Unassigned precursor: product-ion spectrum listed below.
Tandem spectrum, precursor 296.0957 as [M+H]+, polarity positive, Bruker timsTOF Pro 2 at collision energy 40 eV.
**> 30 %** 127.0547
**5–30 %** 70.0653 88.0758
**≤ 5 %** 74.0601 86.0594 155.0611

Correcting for [M+H]+, the parent compound comes out at 296.0957 - 1.0073 = 295.0884 Da.
Accurate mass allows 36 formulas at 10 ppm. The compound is C14H17NO4S (+2.0 ppm, 7 rings plus double bonds).
MS2 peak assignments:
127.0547 C10H7+, loss of C4H11NO4S
88.0758 C4H10NO+, loss of C10H8O3S
70.0653 C4H8N+, loss of C10H10O4S
Structural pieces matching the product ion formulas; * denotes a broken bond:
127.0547 *c1ccc2ccccc2c1
Identity: N,N-bis(2-hydroxyethyl)naphthalene-2-sulfonamide, C14H17NO4S, structure O=S(=O)(c1ccc2ccccc2c1)N(CCO)CCO.
